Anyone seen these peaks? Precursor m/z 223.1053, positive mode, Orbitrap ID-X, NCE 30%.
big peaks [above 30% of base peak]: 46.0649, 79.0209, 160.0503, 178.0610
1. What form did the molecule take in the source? [M+Na]+
2. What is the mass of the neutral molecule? 200.1161
3. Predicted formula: C9H16N2O3
4. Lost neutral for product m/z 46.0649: C7H8NNaO3
5. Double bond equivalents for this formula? 3
6. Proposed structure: CN(C)C(=O)N1CCC(C(=O)O)CC1
